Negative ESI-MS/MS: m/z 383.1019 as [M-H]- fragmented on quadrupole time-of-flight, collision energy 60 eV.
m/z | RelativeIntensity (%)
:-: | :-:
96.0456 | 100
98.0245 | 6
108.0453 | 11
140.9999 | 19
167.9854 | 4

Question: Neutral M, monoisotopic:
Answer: 384.1088
Question: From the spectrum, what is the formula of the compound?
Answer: C17H21ClN2O6
Question: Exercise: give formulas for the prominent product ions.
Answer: 108.0453 C6H6NO-; 98.0245 C4H4NO2-; 96.0456 C5H6NO-
Question: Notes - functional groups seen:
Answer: carboxylic acid, amide, lactam, methoxy, benzene ring, aryl chloride
Question: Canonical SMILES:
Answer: COCC(C)(NC(=O)C1CC(=O)N(c2cc(Cl)ccc2OC)C1)C(=O)O
